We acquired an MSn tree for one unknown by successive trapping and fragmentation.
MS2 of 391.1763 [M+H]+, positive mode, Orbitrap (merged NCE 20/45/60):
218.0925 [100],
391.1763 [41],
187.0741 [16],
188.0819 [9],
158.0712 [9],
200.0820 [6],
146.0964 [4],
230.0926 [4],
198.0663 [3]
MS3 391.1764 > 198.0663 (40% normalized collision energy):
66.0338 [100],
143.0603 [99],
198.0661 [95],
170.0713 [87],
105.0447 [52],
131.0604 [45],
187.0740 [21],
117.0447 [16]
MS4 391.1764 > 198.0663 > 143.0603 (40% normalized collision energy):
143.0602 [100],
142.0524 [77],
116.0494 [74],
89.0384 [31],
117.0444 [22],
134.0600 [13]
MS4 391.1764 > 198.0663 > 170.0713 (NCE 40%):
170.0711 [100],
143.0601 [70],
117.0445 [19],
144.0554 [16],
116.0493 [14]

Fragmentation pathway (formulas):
C22H23N4O3+ -(C11H15NO2)-> C11H8N3O+ -(C2HNO)-> C9H7N2+
C22H23N4O3+ -(C11H15NO2)-> C11H8N3O+ -(CO)-> C10H8N3+
- Give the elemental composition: C22H22N4O3
- Structural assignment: COCc1cc(=O)n(CC(=O)Nc2ccc3c(c2)CCC3)c(-c2ccncc2)n1
